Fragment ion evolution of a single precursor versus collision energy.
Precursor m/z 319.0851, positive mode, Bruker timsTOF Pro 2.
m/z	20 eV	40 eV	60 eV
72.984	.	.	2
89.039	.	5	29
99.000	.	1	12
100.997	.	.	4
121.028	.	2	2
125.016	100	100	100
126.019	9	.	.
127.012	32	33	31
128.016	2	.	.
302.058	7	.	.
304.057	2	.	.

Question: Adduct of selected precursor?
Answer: [M+H]+
Question: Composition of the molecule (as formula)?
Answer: C16H15ClN2O3
Question: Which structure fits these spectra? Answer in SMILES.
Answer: c1cccc(OCC(=O)NCc2cccc(Cl)c2)c1C(N)=O
Question: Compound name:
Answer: 2-({[(3-chlorophenyl)methyl]carbamoyl}methoxy)benzamide
